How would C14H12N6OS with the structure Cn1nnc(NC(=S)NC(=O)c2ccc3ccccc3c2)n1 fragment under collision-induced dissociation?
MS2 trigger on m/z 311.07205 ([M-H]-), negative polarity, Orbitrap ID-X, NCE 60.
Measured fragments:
strong (>30%): 41.99800 [CNO-] 195.05536
medium (5-30%): 57.97508 [CNS-] 66.00912 [C2N3-]
weak (<5%): 152.04979 170.06047 [C11H8NO-] 251.09264
